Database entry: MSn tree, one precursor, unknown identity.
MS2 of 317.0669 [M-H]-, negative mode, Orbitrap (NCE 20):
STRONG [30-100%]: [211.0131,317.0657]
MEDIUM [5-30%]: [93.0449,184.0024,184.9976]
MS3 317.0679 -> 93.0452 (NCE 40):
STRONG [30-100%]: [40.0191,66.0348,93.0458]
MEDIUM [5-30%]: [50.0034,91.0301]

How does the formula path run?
C15H11F2N4S- -(C10H6F2N2S)-> C5H5N2-
Top-ranked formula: C15H12F2N4S
Resolved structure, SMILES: Fc1cc(F)c2nc(NC3CN(c4ccccn4)C3)sc2c1
